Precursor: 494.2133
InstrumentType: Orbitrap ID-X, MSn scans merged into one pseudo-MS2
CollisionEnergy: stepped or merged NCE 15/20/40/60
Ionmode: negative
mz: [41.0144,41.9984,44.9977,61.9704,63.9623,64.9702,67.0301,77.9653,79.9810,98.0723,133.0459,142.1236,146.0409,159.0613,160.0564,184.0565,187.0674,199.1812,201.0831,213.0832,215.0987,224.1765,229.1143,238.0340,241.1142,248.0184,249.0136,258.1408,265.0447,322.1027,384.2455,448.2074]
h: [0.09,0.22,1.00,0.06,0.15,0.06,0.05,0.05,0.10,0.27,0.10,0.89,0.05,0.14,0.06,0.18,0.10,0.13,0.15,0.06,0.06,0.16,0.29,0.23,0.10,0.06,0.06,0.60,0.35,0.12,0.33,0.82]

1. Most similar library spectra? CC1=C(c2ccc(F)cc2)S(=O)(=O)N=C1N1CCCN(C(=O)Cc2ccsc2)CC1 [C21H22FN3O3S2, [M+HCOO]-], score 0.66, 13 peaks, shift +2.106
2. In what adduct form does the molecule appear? [M+HCOO]-
3. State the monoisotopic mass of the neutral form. 449.2148
4. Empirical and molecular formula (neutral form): C23H32FN3O3S
5. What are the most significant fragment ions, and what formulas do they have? 448.2074 C23H31FN3O3S-; 258.1408 C15H17FN3-; 142.1236 C8H16NO-
6. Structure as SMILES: CCCC(CCC)C(=O)N1CCCN(C2=NS(=O)(=O)C(c3ccc(F)cc3)=C2C)CC1
7. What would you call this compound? 1-{4-[5-(4-FLUOROPHENYL)-4-METHYL-1,1-DIOXIDO-3-ISOTHIAZOLYL]-1,4-DIAZEPAN-1-YL}-2-PROPYL-1-PENTANONE
